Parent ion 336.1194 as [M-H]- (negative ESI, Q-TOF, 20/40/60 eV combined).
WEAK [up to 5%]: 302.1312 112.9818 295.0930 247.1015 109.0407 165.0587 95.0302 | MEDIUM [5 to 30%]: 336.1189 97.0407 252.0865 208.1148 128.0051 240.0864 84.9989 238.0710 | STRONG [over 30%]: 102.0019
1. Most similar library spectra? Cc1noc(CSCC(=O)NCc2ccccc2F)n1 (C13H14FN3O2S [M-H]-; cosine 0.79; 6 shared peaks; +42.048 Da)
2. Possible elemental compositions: C16H20FN3O2S (+1.9 ppm), C14H25FNO3PS (-3.0 ppm), C11H21ClFN7S (+4.5 ppm), C17H21FNO3P (+7.0 ppm), C13H24FN3O2S2 (-8.1 ppm); 59 CHNOPSFCl formulas within 10 ppm
3. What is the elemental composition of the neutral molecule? C16H20FN3O2S
4. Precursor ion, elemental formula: C16H19FN3O2S-
5. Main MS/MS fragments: 252.0865 C13H15FNOS-, 240.0864 C12H15FNOS-, 238.0710 C12H13FNOS-, 208.1148 C12H15FNO-, 128.0051 C4H4N2OS-, 102.0019 C3H4NOS-, 97.0407 C4H5N2O-, 84.9989 C3H3NS-
6. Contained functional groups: amide, thioether, benzene ring, aryl fluoride
7. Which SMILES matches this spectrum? Cc1noc(CSCC(=O)NC(c2ccc(F)cc2)C(C)C)n1
8. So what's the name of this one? N-[1-(4-fluorophenyl)-2-methylpropyl]-2-{[(3-methyl-1,2,4-oxadiazol-5-yl)methyl]sulfanyl}acetamide
